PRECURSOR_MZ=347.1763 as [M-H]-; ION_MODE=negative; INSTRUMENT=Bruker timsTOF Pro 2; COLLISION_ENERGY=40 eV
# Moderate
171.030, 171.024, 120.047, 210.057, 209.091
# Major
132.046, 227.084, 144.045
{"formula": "C22H24N2O2", "precursor_ion": "C22H23N2O2-", "smiles": "CCOc1cccc2[nH]cc(CC(=O)N(Cc3ccccc3)C3CC3)c12"}
